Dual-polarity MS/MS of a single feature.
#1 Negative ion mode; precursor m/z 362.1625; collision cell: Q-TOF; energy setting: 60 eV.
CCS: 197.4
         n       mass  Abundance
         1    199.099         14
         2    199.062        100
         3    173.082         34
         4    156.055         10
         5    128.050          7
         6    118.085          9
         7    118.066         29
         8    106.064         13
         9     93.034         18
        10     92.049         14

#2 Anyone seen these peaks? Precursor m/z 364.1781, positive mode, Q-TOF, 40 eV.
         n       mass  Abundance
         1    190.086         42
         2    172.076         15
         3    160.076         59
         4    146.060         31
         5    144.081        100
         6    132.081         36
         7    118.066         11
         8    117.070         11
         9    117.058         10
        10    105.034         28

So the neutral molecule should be 363.1698 from 362.1625 as [M-H]-, 363.1708 from 364.1781 as [M+H]+.
1. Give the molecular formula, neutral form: C20H21N5O2
2. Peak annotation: from the [M+H]+ precursor, 190.086 C11H12NO2+, 160.076 C10H10NO+, 146.060 C9H8NO+, 144.081 C10H10N+, 132.081 C9H10N+
3. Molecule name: N-[3-(5-methyl-1H-1,2,4-triazol-3-yl)phenyl]-2-(morpholin-4-yl)benzamide
4. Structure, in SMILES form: c1ccc(C(=O)Nc2cccc(-c3n[nH]c(C)n3)c2)c(N2CCOCC2)c1
